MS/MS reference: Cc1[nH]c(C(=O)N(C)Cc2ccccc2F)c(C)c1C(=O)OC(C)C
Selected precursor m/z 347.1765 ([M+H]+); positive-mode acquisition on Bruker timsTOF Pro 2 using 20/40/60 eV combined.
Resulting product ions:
{109.045, 100}  {166.051, 45}  {347.177, 44}  {208.097, 29}  {140.087, 17}  {83.030, 6}  {305.130, 5}  {122.061, 5}  {248.109, 4}  {120.045, 4}  {204.119, 4}  {148.040, 3}
Collision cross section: 184.1
